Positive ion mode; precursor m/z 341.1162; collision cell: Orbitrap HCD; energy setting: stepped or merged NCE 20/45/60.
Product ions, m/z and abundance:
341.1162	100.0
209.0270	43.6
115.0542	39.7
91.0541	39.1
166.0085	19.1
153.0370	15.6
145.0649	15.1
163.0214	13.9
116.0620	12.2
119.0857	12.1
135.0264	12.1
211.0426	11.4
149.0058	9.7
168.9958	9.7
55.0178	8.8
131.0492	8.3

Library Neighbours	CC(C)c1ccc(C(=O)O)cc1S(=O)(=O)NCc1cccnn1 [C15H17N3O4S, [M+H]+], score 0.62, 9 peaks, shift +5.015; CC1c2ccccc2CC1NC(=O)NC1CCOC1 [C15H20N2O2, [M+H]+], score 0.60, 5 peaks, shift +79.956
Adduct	[M+H]+
Formula	C15H20N2O5S
Fragments	209.0270 C10H9O3S+; 115.0542 C9H7+; 91.0541 C7H7+
Smiles	CC(C)c1ccc(C(=O)O)cc1S(=O)(=O)N1CCNC(=O)CC1
